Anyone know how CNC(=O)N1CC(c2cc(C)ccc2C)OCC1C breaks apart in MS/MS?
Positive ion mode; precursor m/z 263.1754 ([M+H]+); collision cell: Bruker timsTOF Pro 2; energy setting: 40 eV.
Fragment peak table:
{91.0546, 0.38} = C7H7+; {103.0545, 0.04} = C8H7+; {105.0705, 0.18} = C8H9+; {115.0543, 0.13} = C9H7+; {116.0623, 0.22} = C9H8+; {118.0657, 0.06}; {119.0859, 0.86} = C9H11+; {121.1015, 0.07} = C9H13+; {129.0702, 0.21} = C10H9+; {130.0781, 0.22} = C10H10+; {131.0862, 1.00} = C10H11+; {133.0887, 0.55} = C9H11N+; {133.1012, 0.08} = C10H13+; {144.0805, 0.05} = C10H10N+; {146.0964, 0.17} = C10H12N+; {147.1044, 0.40} = C10H13N+; {148.1127, 0.93} = C10H14N+; {156.0944, 0.05} = C12H12+; {206.1542, 0.10} = C13H20NO+
